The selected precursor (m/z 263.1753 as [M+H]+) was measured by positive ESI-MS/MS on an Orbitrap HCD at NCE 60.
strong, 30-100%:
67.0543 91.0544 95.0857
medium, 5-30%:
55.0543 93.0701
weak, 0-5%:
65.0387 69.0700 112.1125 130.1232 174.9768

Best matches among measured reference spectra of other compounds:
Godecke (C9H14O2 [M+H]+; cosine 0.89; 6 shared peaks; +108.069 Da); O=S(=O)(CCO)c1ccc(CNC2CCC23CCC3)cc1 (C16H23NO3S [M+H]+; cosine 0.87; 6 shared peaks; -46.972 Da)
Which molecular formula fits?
C15H22N2O2
Proposed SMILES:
O=C(NCc1ccccc1)NC1CCCCC1CO
